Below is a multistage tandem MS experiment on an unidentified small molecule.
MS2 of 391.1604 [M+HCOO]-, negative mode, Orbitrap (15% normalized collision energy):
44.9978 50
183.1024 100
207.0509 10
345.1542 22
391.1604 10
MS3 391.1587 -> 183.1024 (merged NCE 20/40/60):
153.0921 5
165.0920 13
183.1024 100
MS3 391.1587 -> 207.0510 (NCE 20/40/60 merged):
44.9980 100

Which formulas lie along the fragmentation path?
C17H27O10- -(C7H12O7)-> C10H15O3-
C17H27O10- -(C10H16O3)-> C7H11O7-
{"formula": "C16H26O8", "class": "Terpene glycosides", "np_class": "Terpenoids / Monoterpenoids / Acyclic monoterpenoids", "smiles": "CC(=CCO)CCC=C(C)C(=O)OC1OC(CO)C(O)C(O)C1O", "name": "[(2S,3R,4S,5S,6R)-3,4,5-trihydroxy-6-(hydroxymethyl)oxan-2-yl] (2E,6E)-8-hydroxy-2,6-dimethylocta-2,6-dienoate", "reported_from": "Radermachera sinica, Penstemon virens"}
